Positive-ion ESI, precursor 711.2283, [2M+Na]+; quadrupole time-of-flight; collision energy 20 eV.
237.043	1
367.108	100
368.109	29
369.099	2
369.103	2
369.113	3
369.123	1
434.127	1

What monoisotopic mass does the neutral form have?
344.1195
Best-fit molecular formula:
C18H20N2O3S
What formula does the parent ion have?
C36H40N4NaO6S2+
